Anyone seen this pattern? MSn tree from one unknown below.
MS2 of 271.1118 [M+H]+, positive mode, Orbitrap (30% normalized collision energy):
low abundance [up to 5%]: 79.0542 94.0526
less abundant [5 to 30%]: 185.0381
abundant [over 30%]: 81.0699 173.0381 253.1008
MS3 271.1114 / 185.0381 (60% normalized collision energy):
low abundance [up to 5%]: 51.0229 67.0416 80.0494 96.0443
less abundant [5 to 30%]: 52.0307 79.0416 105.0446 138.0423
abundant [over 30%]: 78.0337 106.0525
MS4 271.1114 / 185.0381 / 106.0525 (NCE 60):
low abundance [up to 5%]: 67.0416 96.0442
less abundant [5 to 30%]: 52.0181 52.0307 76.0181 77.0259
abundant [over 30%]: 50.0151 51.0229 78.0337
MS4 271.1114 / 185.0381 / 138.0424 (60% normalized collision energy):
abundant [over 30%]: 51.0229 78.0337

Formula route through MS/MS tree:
C12H19N2O3S+, minus C5H10O gives C7H9N2O2S+, minus CH3O2S gives C6H6N2+
C12H19N2O3S+, minus C5H10O gives C7H9N2O2S+, minus CH3S gives C6H6N2O2+
Neutral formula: C12H18N2O3S
SMILES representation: CS(=O)(=O)c1ccc(NCC2(O)CCCC2)nc1
